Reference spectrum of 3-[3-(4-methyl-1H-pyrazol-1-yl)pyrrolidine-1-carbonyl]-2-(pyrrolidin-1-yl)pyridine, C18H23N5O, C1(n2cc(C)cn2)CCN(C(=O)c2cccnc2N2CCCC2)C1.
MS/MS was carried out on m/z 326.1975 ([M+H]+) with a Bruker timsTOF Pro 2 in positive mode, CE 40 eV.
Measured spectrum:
strong (>30%): 157.076 175.087
medium (5-30%): 130.066 156.069
weak (<5%): 128.050 147.056 147.092
